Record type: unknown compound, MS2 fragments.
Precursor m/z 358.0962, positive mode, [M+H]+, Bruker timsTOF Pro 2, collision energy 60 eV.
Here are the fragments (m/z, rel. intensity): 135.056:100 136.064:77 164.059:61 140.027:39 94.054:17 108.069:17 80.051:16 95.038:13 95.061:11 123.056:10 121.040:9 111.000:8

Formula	C18H16ClN3O3
Smiles	C1(=O)COc2cc(NC3CCN(c4ccc(Cl)cc4)C3=O)ccc2N1
Name	7-{[1-(4-chlorophenyl)-2-oxopyrrolidin-3-yl]amino}-3,4-dihydro-2H-1,4-benzoxazin-3-one
